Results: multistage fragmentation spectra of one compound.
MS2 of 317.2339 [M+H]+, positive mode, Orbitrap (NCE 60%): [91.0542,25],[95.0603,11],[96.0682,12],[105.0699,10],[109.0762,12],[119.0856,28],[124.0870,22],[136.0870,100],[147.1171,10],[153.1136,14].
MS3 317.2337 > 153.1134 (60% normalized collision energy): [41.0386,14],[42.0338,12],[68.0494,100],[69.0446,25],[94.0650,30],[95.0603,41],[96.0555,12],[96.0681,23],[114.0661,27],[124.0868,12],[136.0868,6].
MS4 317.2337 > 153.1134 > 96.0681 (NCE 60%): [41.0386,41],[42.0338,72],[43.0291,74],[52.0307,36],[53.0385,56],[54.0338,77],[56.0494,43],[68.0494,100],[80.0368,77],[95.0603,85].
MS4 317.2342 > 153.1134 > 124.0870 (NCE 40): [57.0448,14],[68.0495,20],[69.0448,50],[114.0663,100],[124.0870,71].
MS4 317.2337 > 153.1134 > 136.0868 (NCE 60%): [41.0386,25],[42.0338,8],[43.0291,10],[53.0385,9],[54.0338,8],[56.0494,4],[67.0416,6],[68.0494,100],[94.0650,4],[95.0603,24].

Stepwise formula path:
C18H29N4O+ -(C11H16O)-> C7H13N4+ -(CH3N)-> C6H10N3+
C18H29N4O+ -(C11H16O)-> C7H13N4+ -(H3N)-> C7H10N3+
formula: C18H28N4O
smiles: Cn1nc(C2CC2)nc1CNC1(CO)C2CC3CC(C2)CC1C3
